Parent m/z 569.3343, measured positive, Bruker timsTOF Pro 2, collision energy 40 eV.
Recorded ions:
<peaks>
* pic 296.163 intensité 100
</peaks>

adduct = [2M+Na]+
formula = C17H23NO2
